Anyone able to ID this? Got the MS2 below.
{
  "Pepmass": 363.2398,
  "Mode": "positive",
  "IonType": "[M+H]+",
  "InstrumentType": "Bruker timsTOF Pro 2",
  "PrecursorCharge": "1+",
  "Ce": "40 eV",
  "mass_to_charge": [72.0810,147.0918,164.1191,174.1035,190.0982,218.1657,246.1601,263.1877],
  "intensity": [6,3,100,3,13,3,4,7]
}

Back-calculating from [M+H]+, 363.2398 - 1.0073 yields a neutral mass of 362.2325 Da.
Formula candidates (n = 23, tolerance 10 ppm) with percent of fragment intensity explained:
C19H30N4O3 +2.0 ppm, 100%
C17H35N2O4P -2.5 ppm, 98%
C17H27FN8 -4.8 ppm, 100%
C15H26N10O +9.4 ppm, 100%
Equal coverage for C19H30N4O3 and C17H27FN8 in the MS/MS; the formula we report is C19H30N4O3 (+2.0 ppm, RDBE 7).
Peak-by-peak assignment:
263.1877 C14H23N4O+, loss of C5H8O2 (Boc group as isobutene + CO2)
246.1601 C14H20N3O+, loss of C5H11NO2
218.1657 C13H20N3+, loss of C6H11NO3
190.0982 C10H12N3O+, loss of C9H19NO2
164.1191 C9H14N3+, loss of C10H17NO3
72.0810 C4H10N+, loss of C15H21N3O3; valine immonium
The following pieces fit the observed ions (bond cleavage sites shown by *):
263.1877 *NC(C(=O)Nc1ccc(N2CCCC2)cn1)C(C)C
246.1601 *C(C(=O)Nc1ccc(N2CCCC2)cn1)C(C)C
190.0982 *C(=O)Nc1ccc(N2CCCC2)cn1
164.1191 *Nc1ccc(N2CCCC2)cn1
Result: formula C19H30N4O3, SMILES c1cc(NC(=O)C(NC(=O)OC(C)(C)C)C(C)C)ncc1N1CCCC1
